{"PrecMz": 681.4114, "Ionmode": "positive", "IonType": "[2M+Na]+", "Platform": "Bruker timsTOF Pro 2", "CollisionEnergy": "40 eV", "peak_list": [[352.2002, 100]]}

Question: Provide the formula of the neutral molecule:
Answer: C19H27N3O2
Question: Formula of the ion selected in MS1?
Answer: C38H54N6NaO4+
Question: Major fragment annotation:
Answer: 352.2002 C19H27N3NaO2+
